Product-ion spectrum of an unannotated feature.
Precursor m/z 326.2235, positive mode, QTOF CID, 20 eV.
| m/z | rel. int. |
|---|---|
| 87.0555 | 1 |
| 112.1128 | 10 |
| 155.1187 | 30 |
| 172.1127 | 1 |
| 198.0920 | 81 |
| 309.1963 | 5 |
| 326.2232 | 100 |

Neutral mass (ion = [M+H]+): 326.2235 - 1.0073 = 325.2162 Da.
Only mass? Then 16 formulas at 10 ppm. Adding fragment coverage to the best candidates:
C20H27N3O +2.5 ppm, 100%
C10H25F2N9O +3.7 ppm, 100%
C12H31N5O3S +4.5 ppm, 76%
C15H27F4N3 +6.5 ppm, 75%
C13H24FN9 +7.2 ppm, 76%
Parsimony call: C20H27N3O (+2.5 ppm, RDBE 9) beats C10H25F2N9O, which covers the fragments equally but needs more heteroatom kinds.
Reading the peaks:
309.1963 C20H25N2O+, loss of ammonia (H3N)
198.0920 C13H12NO+, loss of C7H16N2
155.1187 C8H15N2O+, loss of C12H13N
112.1128 C7H14N+, loss of C13H14N2O
Annotation: CC(N)C1CCCN(C(=O)c2cccn2CCc2ccccc2)C1, C20H27N3O
